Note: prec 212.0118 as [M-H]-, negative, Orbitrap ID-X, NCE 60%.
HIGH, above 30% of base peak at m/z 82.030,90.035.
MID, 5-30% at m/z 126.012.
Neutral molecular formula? C9H8ClNO3. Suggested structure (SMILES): CC(=O)Nc1ccc(C(=O)O)c(Cl)c1.
